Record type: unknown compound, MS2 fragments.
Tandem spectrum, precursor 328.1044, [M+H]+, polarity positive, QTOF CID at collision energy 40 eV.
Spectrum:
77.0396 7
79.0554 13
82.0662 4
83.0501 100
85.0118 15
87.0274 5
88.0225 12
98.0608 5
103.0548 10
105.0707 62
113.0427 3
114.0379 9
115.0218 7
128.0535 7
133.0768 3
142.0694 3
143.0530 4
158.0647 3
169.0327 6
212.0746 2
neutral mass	327.0963
precursor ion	C15H22NO3S2+
fragments	105.0707 C8H9+, 103.0548 C8H7+, 85.0118 C4H5S+, 83.0501 C5H7O+, 79.0554 C6H7+
diagnostic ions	77.0396 = phenyl
formula	C15H21NO3S2
rdbe	6
groups	sulfonamide, thioether, benzene ring
smiles	CCc1cccc(S(=O)(=O)N2CCSC3COCCC32)c1
